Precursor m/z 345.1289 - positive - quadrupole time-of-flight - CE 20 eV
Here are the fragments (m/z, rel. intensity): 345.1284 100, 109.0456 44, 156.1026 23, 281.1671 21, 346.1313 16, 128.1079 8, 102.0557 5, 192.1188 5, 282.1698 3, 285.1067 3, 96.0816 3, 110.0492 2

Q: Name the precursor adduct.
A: [M+H]+
Q: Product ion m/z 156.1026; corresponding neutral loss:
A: C7H8FNO2S
Q: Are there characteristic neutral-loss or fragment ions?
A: 109.0456 = fluorobenzyl
Q: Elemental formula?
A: C15H21FN2O4S
Q: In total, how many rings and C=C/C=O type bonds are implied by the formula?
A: 6
Q: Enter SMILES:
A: COCC(=O)N1CCC(NS(=O)(=O)Cc2cccc(F)c2)CC1
